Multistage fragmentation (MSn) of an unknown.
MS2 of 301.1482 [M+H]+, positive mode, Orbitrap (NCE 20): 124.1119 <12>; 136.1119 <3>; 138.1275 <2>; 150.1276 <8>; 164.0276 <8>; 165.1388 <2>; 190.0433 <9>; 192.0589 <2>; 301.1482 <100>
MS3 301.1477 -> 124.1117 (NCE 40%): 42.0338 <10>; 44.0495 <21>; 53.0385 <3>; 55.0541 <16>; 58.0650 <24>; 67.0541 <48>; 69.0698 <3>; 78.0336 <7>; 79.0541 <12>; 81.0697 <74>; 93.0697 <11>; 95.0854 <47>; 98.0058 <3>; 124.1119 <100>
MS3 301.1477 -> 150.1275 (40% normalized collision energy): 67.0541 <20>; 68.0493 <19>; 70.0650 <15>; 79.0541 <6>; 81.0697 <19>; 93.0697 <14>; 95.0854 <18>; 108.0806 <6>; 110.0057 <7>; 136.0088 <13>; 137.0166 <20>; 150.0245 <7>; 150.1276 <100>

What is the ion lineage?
C16H21N4S+ -(C8H7N3S)-> C8H14N+
C16H21N4S+ -(C6H5N3S)-> C10H16N+
1. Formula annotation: C16H20N4S
2. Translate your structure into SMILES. c1cc2sc(N3CC(N4CC5CCCC5C4)C3)nc2cn1
